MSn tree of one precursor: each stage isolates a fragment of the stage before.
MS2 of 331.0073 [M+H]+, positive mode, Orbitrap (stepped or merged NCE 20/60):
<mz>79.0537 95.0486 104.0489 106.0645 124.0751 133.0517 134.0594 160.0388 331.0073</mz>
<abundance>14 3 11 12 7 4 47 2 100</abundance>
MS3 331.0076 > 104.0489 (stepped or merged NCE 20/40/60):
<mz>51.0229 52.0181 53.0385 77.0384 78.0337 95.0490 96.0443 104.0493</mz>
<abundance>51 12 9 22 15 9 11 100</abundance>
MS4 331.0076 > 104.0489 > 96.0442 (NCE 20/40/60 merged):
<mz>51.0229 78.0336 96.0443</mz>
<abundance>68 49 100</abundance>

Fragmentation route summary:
C15H12BrN2O2+ -(C8H6BrNO2)-> C7H6N+
{"formula": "C15H11BrN2O2", "smiles": "Cc1ccc2oc(C(=O)Nc3cccc(Br)c3)cc2n1"}
